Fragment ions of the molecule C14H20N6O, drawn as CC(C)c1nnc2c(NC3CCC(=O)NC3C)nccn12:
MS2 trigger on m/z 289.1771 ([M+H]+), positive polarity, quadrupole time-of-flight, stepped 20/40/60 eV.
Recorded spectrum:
- +++ (30-100%): 178.109 / 289.178
- ++ (5-30%): 82.041 / 109.051 / 112.076 / 272.151
- + (0-5%): 84.081
